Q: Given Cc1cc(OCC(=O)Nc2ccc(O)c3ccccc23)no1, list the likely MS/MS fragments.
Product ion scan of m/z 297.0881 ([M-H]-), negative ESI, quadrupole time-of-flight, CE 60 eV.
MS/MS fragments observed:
82.0307	195
98.0253	146
102.0347	118
128.0511	999
140.0495	83
143.0497	400
168.0467	305
184.0412	90
